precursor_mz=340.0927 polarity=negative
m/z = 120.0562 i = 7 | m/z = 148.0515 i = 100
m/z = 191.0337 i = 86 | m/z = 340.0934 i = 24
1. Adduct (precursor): [M-H]-
2. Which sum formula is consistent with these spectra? C18H16FN3OS
3. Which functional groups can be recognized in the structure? amide, benzene ring, thiophene, pyrimidine, aryl fluoride
4. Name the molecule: 4-(4-fluorophenyl)-5-methyl-N-[(2-methylpyrimidin-4-yl)methyl]thiophene-2-carboxamide
5. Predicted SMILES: Cc1nccc(CNC(=O)c2cc(-c3ccc(F)cc3)c(C)s2)n1
6. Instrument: Bruker timsTOF Pro 2
7. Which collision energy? 20 eV
8. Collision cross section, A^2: 190.3
